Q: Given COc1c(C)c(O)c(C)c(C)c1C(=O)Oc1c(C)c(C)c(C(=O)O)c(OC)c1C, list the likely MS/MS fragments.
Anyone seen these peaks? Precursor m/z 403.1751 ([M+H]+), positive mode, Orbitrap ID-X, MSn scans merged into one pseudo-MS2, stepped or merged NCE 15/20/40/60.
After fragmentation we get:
#1 77.039|5 = C6H5+
#2 79.054|13
#3 83.013|4
#4 91.054|8
#5 95.049|3
#6 107.049|19
#7 121.065|5 = C8H9O+
#8 122.073|3 = C8H10O+
#9 149.060|4 = C9H9O2+
#10 150.068|39 = C9H10O2+
#11 178.063|8 = C10H10O3+
#12 193.086|100 = C11H13O3+
